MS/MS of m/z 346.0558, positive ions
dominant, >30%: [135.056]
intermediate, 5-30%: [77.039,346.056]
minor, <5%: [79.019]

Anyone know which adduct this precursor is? [M+H]+
Molecular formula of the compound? C16H16BrN3O
Assigned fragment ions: 135.056 C7H7N2O+, 77.039 C6H5+
Candidate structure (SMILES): C1CN(C(=O)c2cc3n(n2)CCC3)Cc2c(Br)cccc21
Identify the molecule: 8-bromo-2-{4H,5H,6H-pyrrolo[1,2-b]pyrazole-2-carbonyl}-1,2,3,4-tetrahydroisoquinoline
Instrument: Bruker timsTOF Pro 2
CE: stepped 20/40/60 eV
CCS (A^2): 170.6
